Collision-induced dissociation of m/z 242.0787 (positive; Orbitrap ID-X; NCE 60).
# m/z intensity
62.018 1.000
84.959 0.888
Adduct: [M+Na]+
Candidate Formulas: C12H13NO3 (-0.3 ppm), C10H15F2NS (+0.7 ppm), C7H14ClN5O (+3.6 ppm); 4 CHNOPSFCl formulas within 5 ppm
Formula: C12H13NO3
Precursor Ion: C12H13NNaO3+
